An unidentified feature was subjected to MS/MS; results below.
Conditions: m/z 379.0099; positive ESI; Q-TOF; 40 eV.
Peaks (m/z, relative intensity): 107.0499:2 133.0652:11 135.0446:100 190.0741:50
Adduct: [M+H]+
Neutral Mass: 378.0015
Formula: C16H12BrFN2O3
Name: 2-[(4-bromo-2-fluorophenoxy)methyl]-5-(4-methoxyphenyl)-1,3,4-oxadiazole
Smiles: COc1ccc(-c2nnc(COc3ccc(Br)cc3F)o2)cc1
